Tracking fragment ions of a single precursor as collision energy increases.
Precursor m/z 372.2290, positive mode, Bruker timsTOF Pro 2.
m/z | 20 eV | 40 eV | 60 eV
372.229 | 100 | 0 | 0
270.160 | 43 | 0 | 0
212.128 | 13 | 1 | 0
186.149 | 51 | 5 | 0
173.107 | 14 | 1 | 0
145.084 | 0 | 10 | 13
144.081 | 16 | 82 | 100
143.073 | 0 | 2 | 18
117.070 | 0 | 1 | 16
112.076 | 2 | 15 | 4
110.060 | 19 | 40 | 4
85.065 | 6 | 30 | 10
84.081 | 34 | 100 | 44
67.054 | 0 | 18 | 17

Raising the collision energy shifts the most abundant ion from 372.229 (C21H30N3O3+) to 144.081 (C10H10N+).
- Which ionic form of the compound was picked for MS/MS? [M+H]+
- Give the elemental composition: C21H29N3O3
- Molecular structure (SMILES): O=C(NCCc1c[nH]c2ccccc12)N1CCC(OCC2CCCO2)CC1
- Identify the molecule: N-[2-(1H-indol-3-yl)ethyl]-4-[(oxolan-2-yl)methoxy]piperidine-1-carboxamide
